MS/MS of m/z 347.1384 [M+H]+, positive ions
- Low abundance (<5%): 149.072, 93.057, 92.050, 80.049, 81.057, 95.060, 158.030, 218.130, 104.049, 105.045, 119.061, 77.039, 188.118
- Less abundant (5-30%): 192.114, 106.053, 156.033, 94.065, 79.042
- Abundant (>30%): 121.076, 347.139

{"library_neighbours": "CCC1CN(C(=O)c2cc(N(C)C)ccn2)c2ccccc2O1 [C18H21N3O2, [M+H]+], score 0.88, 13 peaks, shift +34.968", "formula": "C16H19ClN6O", "fragments": "192.114 C10H14N3O+, 156.033 C6H7ClN3+, 149.072 C8H9N2O+, 121.076 C7H9N2+, 106.053 C6H6N2+, 92.050 C6H6N+, 80.049 C5H6N+, 79.042 C5H5N+", "smiles": "CN(C)c1ccnc(C(=O)N2CCN(c3ncncc3Cl)CC2)c1", "instrument": "Bruker timsTOF Pro 2", "collision_energy": "stepped 20/40/60 eV", "ccs": "180.2"}
